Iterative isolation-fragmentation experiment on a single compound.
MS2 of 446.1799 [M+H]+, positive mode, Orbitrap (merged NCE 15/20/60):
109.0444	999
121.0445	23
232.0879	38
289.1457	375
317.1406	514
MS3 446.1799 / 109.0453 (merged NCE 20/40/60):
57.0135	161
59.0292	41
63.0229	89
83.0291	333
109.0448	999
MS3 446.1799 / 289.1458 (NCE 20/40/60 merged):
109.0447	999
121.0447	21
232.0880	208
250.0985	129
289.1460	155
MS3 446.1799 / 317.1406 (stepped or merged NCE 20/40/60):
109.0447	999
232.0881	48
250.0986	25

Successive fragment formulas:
C22H23F3N5O2+, minus C15H17F2N5O2 gives C7H6F+
C22H23F3N5O2+, minus C7H5F2NO gives C15H18FN4O+
C22H23F3N5O2+, minus C6H5F2N gives C16H18FN4O2+
Formula: C22H22F3N5O2
Smiles: CCc1c(C(=O)N(CC)CC(=O)Nc2c(F)cccc2F)nnn1Cc1ccc(F)cc1
